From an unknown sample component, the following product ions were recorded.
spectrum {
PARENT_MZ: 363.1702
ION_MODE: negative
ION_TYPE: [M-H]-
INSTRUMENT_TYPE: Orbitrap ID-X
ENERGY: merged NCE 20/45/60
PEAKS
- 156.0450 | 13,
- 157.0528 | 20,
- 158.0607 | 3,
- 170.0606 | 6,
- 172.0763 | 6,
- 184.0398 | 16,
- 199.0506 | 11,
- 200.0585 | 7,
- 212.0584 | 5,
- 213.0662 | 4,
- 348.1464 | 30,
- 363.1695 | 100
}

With [M-H]- as the ion type, we get M = 363.1702 + 1.0073 = 364.1775.
Candidates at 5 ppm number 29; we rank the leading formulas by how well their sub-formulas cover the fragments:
C16H25N6O2P -0.5 ppm, 100%
C22H24N2O3 -3.3 ppm, 100%
C17H25ClN6O -1.0 ppm, 78%
C15H21FN8O2 +0.9 ppm, 75%
C13H26FN6O3P -3.6 ppm, 70%
Parsimony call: C22H24N2O3 (-3.3 ppm, RDBE 12) beats C16H25N6O2P, which covers the fragments equally but needs more heteroatom kinds.
How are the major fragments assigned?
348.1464 C21H20N2O3-, loss of a methyl radical (CH3)
200.0585 C11H8N2O2-, loss of C11H15O
199.0506 C11H7N2O2-, loss of C11H16O
184.0398 C11H6NO2-, loss of C11H17NO
172.0763 C11H10NO-, loss of C11H13NO2
157.0528 C10H7NO-, loss of C12H16NO2
156.0450 C10H6NO-, loss of C12H17NO2
Pretty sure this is CCOc1ccccc1CCNC(=O)C=Cc1c[nH]c2c(OC)cccc12 - formula checks out as C22H24N2O3.
